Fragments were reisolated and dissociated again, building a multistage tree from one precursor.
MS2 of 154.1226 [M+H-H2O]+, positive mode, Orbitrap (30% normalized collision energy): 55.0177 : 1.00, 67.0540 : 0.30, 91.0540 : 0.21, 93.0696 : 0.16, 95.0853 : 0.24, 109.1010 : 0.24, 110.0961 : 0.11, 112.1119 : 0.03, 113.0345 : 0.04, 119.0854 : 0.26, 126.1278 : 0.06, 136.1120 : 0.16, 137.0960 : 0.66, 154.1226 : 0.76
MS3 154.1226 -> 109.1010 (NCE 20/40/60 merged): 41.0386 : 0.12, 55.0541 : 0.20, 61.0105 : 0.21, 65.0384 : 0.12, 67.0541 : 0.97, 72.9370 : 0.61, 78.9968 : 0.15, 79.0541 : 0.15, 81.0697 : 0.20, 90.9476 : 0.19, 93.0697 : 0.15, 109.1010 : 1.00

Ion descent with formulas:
C9H16NO+ -(CH3NO)-> C8H13+
Which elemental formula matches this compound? C9H17NO2. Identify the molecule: gabapentin. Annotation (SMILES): OC(=O)CC1(CN)CCCCC1.
